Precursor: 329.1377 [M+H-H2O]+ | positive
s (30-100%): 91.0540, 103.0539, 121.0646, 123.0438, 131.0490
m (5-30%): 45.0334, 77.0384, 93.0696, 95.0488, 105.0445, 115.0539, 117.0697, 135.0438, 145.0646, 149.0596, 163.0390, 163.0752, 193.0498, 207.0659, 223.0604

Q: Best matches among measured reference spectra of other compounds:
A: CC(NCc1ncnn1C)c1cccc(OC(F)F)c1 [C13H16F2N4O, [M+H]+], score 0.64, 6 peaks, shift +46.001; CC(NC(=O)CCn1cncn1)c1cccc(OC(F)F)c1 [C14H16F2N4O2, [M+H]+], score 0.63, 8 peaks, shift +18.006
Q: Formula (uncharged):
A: C19H22O6
Q: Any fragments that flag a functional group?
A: 91.0540 = benzyl/tropylium
Q: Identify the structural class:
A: Diarylheptanoids / Linear diarylheptanoids
Q: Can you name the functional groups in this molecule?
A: ketone, phenol, alcohol, benzene ring
Q: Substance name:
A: 1,7-bis(3,4-dihydroxyphenyl)-6-hydroxy-heptan-3-one
Q: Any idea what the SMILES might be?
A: O=C(CCc1ccc(O)c(O)c1)CCC(O)Cc1ccc(O)c(O)c1
Q: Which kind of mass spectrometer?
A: Orbitrap ID-X
Q: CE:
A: 60% (normalized)
